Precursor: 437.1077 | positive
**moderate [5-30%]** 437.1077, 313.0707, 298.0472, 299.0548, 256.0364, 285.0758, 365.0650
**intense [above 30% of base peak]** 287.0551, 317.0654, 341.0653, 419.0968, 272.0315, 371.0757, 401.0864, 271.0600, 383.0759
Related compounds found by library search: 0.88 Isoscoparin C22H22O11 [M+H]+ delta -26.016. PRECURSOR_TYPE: [M+H]+. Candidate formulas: C20H20O11 (-0.3 ppm), C16H17ClN8O5 (-1.4 ppm), C13H25FN2O9S2 (+4.3 ppm), C10H21ClF4N4O8 (+4.6 ppm); 149 CHNOPSFCl formulas within 5 ppm. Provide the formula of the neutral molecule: C20H20O11. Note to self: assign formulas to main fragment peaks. 341.0653 C18H13O7+; 317.0654 C16H13O7+; 287.0551 C15H11O6+. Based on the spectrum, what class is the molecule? Benzopyrans. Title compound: 7-O-Methylmangiferin. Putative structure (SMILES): COc1cc2c(=O)c3c(O)c(C4OC(CO)C(O)C(O)C4O)c(O)cc3oc2cc1O. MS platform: Orbitrap ID-X, MSn scans merged into one pseudo-MS2. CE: stepped or merged NCE 15/20/40/60.
